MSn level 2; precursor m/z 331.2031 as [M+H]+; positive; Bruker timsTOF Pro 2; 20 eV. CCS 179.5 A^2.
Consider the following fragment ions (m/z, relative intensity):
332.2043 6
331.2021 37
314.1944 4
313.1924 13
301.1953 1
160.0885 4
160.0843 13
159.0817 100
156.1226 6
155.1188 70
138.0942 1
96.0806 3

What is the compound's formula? C19H26N2O3. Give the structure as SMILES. CNC(=O)CC1(O)CCCN(C(=O)c2ccc(C)c3c2CCC3)C1.
